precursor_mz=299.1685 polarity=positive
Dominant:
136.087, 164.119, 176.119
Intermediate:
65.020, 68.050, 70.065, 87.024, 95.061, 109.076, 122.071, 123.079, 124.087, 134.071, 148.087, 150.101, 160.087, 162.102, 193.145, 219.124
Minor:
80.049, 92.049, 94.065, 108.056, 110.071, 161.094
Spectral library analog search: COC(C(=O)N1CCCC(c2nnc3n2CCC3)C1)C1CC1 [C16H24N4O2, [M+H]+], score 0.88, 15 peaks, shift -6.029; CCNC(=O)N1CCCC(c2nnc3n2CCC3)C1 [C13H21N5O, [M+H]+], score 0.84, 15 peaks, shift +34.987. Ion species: [M+H]+. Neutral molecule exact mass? 298.1605. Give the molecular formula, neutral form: C14H20F2N4O. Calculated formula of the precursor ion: C14H21F2N4O+. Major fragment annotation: 176.119 C10H14N3+, 164.119 C9H14N3+, 136.087 C7H10N3+. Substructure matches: amide; piperidine. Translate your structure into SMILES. CC(F)(F)CC(=O)N1CCCC(c2nnc3n2CCC3)C1. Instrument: Bruker timsTOF Pro 2. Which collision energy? 60 eV. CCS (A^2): 162.7.
